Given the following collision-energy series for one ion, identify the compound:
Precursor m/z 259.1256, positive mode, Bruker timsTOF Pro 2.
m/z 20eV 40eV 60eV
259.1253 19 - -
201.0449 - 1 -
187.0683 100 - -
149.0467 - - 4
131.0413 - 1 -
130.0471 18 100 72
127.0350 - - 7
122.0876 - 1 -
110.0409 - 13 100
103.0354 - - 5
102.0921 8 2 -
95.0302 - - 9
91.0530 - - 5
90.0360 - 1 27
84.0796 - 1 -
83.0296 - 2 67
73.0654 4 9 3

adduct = [M+H]+
fragments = 187.0683 C8H9F2N2O+; 130.0471 C6H6F2N+
formula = C12H16F2N2O2
smiles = CC(C)(CO)NCC(=O)Nc1ccc(F)cc1F
